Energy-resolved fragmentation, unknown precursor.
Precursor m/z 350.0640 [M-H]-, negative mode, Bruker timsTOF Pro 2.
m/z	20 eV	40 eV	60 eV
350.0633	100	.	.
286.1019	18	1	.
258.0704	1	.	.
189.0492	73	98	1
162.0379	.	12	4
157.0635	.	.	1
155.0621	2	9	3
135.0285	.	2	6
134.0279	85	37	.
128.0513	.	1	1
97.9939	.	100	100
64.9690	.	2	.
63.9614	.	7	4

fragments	286.1019 C15H16N3OS-; 189.0492 C10H9N2S-; 134.0279 C4H8NO2S-
formula	C15H17N3O3S2
smiles	O=C(Nc1ncc(Cc2ccccc2)s1)N1CCS(=O)(=O)CC1
